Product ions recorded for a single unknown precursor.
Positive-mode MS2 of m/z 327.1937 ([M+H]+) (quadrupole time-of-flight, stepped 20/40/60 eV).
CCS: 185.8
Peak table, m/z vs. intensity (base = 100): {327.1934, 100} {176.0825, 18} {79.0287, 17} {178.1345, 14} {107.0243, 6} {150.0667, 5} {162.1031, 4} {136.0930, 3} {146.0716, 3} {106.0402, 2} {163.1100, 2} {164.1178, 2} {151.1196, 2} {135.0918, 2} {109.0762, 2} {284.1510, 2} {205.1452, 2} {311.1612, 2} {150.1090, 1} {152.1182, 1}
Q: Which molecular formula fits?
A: C17H22N6O
Q: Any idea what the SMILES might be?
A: Cc1cc(N2CCN(C(=O)c3cnccn3)CC2)nc(C(C)C)n1
Q: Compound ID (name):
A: 4-methyl-2-(propan-2-yl)-6-[4-(pyrazine-2-carbonyl)piperazin-1-yl]pyrimidine
